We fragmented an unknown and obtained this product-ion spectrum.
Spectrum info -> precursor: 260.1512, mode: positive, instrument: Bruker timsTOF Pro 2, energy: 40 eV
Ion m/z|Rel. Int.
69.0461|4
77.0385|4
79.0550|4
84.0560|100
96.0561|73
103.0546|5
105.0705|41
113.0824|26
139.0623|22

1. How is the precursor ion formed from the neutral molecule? [M+H]+
2. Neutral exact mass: 259.1433
3. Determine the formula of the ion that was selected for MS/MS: C13H18N5O+
4. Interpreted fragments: 139.0623 C5H7N4O+; 113.0824 C4H9N4+; 105.0705 C8H9+; 96.0561 C4H6N3+; 84.0560 C3H6N3+
5. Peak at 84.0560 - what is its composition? C3H6N3+
6. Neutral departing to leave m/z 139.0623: C8H11N
7. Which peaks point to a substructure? 77.0385 = phenyl
8. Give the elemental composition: C13H17N5O
9. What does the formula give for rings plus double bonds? 8
10. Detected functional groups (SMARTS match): urea; benzene ring
11. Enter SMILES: Cc1cccc(CNC(=O)NCc2nncn2C)c1
12. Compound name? 3-[(4-methyl-4H-1,2,4-triazol-3-yl)methyl]-1-[(3-methylphenyl)methyl]urea
